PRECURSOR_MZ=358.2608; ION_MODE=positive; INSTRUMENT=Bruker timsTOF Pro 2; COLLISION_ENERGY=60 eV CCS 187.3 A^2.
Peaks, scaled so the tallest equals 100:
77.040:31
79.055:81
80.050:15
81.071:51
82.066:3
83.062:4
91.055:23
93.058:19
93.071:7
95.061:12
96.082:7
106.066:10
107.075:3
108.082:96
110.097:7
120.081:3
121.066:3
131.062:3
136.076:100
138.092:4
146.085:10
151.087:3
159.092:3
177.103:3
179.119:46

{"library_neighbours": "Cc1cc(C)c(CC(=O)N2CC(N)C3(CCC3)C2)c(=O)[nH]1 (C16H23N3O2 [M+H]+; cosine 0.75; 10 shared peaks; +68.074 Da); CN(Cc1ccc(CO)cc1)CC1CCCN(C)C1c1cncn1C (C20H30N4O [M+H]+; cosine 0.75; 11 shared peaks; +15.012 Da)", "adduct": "[M+H]+", "candidate_formulas": "C17H32FN5O2 (-1.3 ppm), C20H31N5O (+1.9 ppm), C12H32FN7O4 (+9.9 ppm); 12 CHNOPSFCl formulas within 10 ppm", "formula": "C20H31N5O", "groups": "tertiary amine, piperidine, pyrazole", "smiles": "CN(Cc1noc2c1CCCC2)CC1CCCN(C)C1c1ccnn1C"}
